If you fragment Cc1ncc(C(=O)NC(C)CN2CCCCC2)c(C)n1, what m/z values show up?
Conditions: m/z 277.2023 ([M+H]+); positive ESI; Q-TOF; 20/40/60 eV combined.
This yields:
high [> 30 %]:
135.056 [C7H7N2O+],192.114 [C10H14N3O+],277.203 [C15H25N4O+]
mid [5–30 %]:
80.050 [C5H6N+],107.061 [C6H7N2+],126.129 [C8H16N+]
low [≤ 5 %]:
86.097 [C5H12N+]
